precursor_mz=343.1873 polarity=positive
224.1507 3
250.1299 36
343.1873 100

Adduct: [M+H]+. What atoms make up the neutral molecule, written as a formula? C17H22N6O2. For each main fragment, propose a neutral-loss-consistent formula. 250.1299 C11H16N5O2+. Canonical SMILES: CN(C)c1nc(N2CCOCC2)ncc1NC(=O)Nc1ccccc1. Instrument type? Orbitrap ID-X. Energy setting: NCE 20.
